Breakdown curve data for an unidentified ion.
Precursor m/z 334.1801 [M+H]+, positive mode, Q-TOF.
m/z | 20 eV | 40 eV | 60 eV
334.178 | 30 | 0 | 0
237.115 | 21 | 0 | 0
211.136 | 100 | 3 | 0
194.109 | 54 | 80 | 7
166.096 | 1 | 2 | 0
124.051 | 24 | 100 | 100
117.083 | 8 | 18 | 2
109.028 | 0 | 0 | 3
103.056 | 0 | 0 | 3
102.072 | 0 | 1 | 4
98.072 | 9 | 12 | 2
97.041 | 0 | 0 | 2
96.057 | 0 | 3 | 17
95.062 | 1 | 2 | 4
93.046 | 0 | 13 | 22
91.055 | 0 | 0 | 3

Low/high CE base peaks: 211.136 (C10H16FN4+) / 124.051 (C5H6N3O+).
Q: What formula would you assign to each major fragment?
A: 237.115 C11H14FN4O+; 211.136 C10H16FN4+; 194.109 C10H13FN3+; 124.051 C5H6N3O+; 117.083 C5H10FN2+; 98.072 C4H8N3+
Q: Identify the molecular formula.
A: C15H20FN7O
Q: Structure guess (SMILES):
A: Cn1ccc(NC(=O)NCC2CC(F)CN2Cc2cncnc2)n1
